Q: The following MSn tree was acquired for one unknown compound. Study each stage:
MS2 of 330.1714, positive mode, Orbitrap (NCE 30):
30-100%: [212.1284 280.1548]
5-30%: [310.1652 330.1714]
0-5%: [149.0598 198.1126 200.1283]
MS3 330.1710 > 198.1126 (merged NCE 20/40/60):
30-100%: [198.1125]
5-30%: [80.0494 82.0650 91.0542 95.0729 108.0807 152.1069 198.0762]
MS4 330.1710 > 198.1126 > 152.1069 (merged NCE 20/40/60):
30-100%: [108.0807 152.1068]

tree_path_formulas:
C16H25FNO5+ -(C6H9FO2)-> C10H16NO3+ -(CH2O2)-> C9H14NO+
adduct: [M+H]+
formula: C16H24FNO5
smiles: OC(=O)C1CCC(C2CCN(C(=O)C3(F)CCOCC3)CC2)O1
